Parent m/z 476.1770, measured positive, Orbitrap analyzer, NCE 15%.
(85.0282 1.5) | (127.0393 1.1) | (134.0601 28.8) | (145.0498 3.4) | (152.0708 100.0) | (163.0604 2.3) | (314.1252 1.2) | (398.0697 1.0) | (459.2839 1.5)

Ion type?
[M+H]+
Top-ranked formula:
C20H29NO12
Elemental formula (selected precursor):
C20H30NO12+
Q: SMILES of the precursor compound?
C1(O)C(COC2OC(CO)C(O)C(O)C2O)OC(OC(C(N)=O)c2ccccc2)C(O)C1O
